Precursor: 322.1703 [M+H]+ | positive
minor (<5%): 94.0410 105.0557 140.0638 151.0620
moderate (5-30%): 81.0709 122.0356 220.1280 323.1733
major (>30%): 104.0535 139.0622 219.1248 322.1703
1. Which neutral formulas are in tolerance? C12H24FN5O2S (-1.4 ppm), C15H23N5OS (+2.2 ppm), C20H20FN3 (-3.4 ppm), C14H27NO5S (+6.3 ppm), C15H20FN5O2 (+9.1 ppm); 26 CHNOPSFCl formulas within 10 ppm
2. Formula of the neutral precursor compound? C15H23N5OS
3. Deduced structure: Nc1nccnc1C(=O)NCC1(N2CCSCC2)CCCC1
4. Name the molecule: 3-amino-N-{[1-(thiomorpholin-4-yl)cyclopentyl]methyl}pyrazine-2-carboxamide
5. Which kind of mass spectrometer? Bruker timsTOF Pro 2
6. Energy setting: 20 eV
7. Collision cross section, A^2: 174.1
